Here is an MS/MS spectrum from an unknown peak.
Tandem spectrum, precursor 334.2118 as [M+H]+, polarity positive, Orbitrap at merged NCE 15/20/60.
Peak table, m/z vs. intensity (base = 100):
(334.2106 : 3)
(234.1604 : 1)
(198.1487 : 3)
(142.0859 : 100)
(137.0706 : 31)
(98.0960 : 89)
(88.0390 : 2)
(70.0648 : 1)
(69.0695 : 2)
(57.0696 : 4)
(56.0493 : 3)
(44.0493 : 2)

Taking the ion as [M+H]+, the neutral mass is 334.2118 - 1.0073 = 333.2045 Da.
Exam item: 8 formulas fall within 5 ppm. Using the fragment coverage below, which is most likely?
C12H28N7O2P +0.9 ppm, 100%
C18H27N3O3 -2.2 ppm, 100%
C11H24FN9O2 +2.5 ppm, 100%
Result: C18H27N3O3 (-2.2 ppm, RDBE 7). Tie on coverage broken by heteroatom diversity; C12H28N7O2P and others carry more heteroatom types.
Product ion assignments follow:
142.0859 C7H12NO2+, loss of C11H16N2O
137.0706 C7H9N2O+, loss of C11H19NO2
98.0960 C6H12N+, loss of C12H16N2O3
57.0696 C4H9+, loss of C14H19N3O3; butyl cation
Parts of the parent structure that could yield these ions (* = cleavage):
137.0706 *Oc1cc2c(nn1)CCC2
98.0960 *CC1CCN(*)CC1
57.0696 *C(C)(C)C
Candidate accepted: CC(C)(C)OC(=O)N1CCC(COc2cc3c(nn2)CCC3)CC1, C18H27N3O3.
